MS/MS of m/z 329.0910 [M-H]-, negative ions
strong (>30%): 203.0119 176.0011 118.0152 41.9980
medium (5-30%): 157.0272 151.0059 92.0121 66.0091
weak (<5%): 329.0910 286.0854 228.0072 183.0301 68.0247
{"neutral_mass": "330.0996", "formula": "C15H15ClN6O", "groups": "aniline nitrogen; benzene ring; piperidine; aryl chloride", "smiles": "Clc1cccc(Nc2nc3nonc3nc2N2CCCCC2)c1", "instrument": "Orbitrap ID-X", "collision_energy": "45% (normalized)"}
